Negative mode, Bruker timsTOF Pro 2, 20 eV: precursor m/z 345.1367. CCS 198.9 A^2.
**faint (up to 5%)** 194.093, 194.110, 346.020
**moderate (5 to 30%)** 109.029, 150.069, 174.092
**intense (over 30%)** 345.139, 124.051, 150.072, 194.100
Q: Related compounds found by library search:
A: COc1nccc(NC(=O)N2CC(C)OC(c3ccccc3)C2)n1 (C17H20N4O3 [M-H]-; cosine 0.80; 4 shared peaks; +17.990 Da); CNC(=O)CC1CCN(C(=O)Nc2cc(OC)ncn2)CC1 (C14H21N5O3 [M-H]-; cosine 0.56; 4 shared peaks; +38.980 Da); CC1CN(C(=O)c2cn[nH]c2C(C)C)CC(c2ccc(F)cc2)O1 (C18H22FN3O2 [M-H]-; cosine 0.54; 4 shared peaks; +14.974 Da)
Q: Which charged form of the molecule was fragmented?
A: [M-H]-
Q: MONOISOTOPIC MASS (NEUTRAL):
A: 346.1441
Q: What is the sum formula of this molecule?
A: C17H19FN4O3
Q: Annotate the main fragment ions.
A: 194.100 C11H13FNO-, 174.092 C11H12NO-, 150.072 C9H9FN-, 124.051 C5H6N3O-, 109.029 C6H5O2-
Q: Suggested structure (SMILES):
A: COc1cc(NC(=O)N2CC(C)OC(c3ccc(F)cc3)C2)ncn1
